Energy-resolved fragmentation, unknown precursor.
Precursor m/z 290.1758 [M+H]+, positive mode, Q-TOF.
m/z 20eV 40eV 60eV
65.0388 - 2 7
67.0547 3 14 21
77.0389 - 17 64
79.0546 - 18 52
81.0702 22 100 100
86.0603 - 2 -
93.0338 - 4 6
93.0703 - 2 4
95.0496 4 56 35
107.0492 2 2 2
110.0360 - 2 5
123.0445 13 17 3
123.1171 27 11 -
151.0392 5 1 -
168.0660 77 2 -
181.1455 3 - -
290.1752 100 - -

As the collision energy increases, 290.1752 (C17H24NO3+) gives way to 81.0702 (C6H9+) as the dominant ion.
FRAGMENTS: 168.0660 C8H10NO3+, 123.1171 C9H15+, 123.0445 C7H7O2+, 95.0496 C6H7O+, 81.0702 C6H9+, 79.0546 C6H7+, 77.0389 C6H5+, 67.0547 C5H7+
FORMULA: C17H23NO3
SMILES: CC(NC(=O)COc1ccccc1O)C1CC2CCC1C2
